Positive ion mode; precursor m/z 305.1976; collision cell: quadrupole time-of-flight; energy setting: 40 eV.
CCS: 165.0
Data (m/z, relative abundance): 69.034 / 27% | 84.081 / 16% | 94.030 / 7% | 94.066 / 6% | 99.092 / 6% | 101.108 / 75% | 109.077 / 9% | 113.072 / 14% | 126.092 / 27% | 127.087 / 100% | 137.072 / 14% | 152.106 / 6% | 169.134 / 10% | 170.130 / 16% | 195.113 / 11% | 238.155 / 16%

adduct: [M+H]+
precursor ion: C16H25N4O2+
formula: C16H24N4O2
name: 4-cyclopropanecarbonyl-N-[2-(1H-pyrrol-1-yl)ethyl]-1,4-diazepane-1-carboxamide
smiles: O=C(NCCn1cccc1)N1CCCN(C(=O)C2CC2)CC1
